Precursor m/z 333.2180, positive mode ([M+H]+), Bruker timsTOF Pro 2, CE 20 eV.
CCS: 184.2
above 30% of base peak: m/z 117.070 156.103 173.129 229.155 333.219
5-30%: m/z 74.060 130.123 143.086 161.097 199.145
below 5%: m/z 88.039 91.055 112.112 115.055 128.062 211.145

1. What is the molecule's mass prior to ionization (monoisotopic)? 332.2100
2. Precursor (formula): C19H29N2O3+
3. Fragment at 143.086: C11H11+
4. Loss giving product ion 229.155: C8H8
5. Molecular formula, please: C19H28N2O3
6. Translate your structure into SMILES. CC1CC(CO)CN(C(=O)NC2CCOC(c3ccccc3)C2)C1
